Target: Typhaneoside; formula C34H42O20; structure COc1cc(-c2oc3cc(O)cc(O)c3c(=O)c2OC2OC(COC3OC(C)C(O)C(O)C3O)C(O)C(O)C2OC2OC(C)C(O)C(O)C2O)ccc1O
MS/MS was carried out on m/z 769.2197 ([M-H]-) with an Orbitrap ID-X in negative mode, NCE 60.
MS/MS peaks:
above 30% of base peak: 243.0285 271.0239 [C14H7O6-] 299.0186 [C15H7O7-] | 5-30%: 227.0340 255.0291 [C14H7O5-] 285.0402 [C15H9O6-] 300.0269 [C15H8O7-]
